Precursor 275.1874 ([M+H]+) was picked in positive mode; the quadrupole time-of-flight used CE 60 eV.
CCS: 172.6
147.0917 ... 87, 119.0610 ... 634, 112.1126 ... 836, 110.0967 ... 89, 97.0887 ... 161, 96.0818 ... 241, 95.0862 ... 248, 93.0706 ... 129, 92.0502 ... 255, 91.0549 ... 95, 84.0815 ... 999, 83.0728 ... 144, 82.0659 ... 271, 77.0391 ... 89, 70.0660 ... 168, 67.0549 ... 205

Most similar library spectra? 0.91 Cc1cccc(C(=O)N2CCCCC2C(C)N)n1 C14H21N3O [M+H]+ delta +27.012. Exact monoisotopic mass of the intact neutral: 274.1794. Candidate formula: C15H22N4O. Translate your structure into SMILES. CC(N)C1CCCCN1C(=O)c1ccnc(C2CC2)n1.
